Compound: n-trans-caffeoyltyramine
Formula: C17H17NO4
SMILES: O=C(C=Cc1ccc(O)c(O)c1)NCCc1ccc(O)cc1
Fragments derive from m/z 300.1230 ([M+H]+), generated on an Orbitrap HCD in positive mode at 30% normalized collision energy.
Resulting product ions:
30-100%: 121.0646 163.0388
0-5%: 145.0283 300.1233
